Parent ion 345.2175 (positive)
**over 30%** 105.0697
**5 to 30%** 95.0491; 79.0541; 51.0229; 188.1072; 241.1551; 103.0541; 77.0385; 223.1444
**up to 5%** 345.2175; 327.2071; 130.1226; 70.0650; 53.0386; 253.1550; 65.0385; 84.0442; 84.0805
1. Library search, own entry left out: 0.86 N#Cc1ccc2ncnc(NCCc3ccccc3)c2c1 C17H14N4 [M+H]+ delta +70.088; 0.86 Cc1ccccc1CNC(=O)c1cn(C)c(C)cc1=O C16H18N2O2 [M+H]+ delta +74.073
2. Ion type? [M+H]+
3. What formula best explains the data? C20H28N2O3
4. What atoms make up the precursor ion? C20H29N2O3+
5. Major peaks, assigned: 241.1551 C12H21N2O3+, 188.1072 C12H14NO+, 105.0697 C8H9+, 103.0541 C8H7+, 95.0491 C6H7O+, 79.0541 C6H7+, 77.0385 C6H5+, 51.0229 C4H3+
6. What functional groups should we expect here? amide, lactam, alcohol, benzene ring, pyrrolidine
7. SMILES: Cc1ccc(CN2C(=O)CCC2C(=O)N2CCCC2CC(C)O)cc1
8. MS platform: Orbitrap ID-X, MSn scans merged into one pseudo-MS2
9. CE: NCE 20/30/40/60 merged
